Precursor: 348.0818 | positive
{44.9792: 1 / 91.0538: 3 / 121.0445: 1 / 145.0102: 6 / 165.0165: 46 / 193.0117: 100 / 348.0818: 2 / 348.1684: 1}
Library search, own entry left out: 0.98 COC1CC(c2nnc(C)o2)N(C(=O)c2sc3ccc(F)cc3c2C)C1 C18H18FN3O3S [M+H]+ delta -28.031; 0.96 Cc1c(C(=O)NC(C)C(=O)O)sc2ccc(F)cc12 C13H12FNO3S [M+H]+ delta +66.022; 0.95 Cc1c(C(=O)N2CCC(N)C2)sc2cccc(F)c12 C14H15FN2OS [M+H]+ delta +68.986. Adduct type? [M+H]+. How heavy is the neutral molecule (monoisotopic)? 347.0740. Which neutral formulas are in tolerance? C11H17F3NO6P (-0.1 ppm), C16H14FN3O3S (+1.5 ppm), C13H21ClF3NS2 (-3.1 ppm), C21H11F2NO2 (-3.6 ppm); 46 CHNOPSFCl formulas within 5 ppm. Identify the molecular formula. C16H14FN3O3S. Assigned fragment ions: 193.0117 C10H6FOS+; 165.0165 C9H6FS+; 145.0102 C9H5S+. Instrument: Orbitrap ID-X. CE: NCE 15/20/60 merged.
